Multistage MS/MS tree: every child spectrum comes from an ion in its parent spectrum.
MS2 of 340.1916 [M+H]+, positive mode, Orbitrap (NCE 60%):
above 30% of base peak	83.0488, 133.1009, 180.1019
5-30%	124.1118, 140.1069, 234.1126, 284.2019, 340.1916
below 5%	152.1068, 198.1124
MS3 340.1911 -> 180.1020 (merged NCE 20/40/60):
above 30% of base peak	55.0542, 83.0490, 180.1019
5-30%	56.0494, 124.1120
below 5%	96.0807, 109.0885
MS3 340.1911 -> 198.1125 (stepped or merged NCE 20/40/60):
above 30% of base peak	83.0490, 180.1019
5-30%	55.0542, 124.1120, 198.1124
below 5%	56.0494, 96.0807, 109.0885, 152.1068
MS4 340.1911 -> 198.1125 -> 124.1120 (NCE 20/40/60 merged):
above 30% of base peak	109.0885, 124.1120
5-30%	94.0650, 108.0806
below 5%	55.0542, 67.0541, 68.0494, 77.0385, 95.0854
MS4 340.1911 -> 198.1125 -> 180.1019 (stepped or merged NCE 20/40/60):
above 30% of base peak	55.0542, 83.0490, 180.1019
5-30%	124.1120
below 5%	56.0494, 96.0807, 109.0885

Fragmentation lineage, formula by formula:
C21H26NO3+ -(C11H12O)-> C10H14NO2+
1. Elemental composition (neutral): C21H25NO3
2. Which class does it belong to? Organoheterocyclic compounds > Quinolines and derivatives > Phenylquinolines
3. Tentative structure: Cc1cc(C)c(-c2c(O)c3c(n(C)c2=O)CC(C)(C)CC3=O)c(C)c1
